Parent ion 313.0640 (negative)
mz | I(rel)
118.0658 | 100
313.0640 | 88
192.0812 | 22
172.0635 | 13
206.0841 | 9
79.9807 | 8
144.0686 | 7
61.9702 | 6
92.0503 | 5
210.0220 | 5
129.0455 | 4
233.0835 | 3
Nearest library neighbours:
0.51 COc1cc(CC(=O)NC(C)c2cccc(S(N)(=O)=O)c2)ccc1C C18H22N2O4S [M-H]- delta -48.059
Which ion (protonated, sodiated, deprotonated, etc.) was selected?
[M-H]-
Theoretical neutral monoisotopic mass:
314.0725
Which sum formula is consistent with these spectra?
C16H14N2O3S
Which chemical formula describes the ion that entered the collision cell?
C16H13N2O3S-
Annotated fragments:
192.0812 C14H10N-; 118.0658 C8H8N-; 79.9807 H2NO2S-
double_bond_equivalents:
11
Assigned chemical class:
Benzenesulfonamides
Structure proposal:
Cc1onc(-c2ccccc2)c1-c1ccc(S(N)(=O)=O)cc1
Chemical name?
Valdecoxib
Instrument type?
Orbitrap ID-X, MSn scans merged into one pseudo-MS2
Energy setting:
merged NCE 20/30/40/45/60
